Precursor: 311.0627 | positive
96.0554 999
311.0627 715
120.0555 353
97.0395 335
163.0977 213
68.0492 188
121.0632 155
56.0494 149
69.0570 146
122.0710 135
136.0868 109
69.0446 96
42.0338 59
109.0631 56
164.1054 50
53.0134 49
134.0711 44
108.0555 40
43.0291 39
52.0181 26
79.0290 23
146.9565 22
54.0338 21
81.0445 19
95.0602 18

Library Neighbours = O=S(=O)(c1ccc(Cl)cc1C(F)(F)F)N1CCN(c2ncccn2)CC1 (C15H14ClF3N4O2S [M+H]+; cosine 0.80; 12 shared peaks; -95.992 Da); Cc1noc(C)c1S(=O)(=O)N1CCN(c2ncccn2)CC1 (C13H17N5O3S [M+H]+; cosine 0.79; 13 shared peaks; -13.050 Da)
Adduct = [M+H]+
Formula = C12H14N4O2S2
Fragments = 163.0977 C8H11N4+, 121.0632 C6H7N3+, 120.0555 C6H6N3+, 96.0554 C4H6N3+, 68.0492 C4H6N+
Smiles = O=S(=O)(c1cccs1)N1CCN(c2ncccn2)CC1
Instrument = Orbitrap ID-X, MSn scans merged into one pseudo-MS2
Collision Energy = NCE 20/30/40/60 merged
